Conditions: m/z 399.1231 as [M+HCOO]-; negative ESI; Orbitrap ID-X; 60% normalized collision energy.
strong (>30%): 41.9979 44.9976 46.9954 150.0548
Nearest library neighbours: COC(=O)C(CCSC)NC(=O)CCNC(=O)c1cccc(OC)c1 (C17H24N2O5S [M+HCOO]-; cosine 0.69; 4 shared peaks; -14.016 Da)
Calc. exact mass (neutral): 354.1249
What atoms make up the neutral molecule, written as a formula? C16H22N2O5S
Which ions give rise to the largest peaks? 46.9954 CH3S-; 44.9976 CHO2-; 41.9979 CNO-
Unsaturation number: 7
Deduced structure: COC(=O)C(CCSC)NC(=O)CNC(=O)c1ccc(OC)cc1
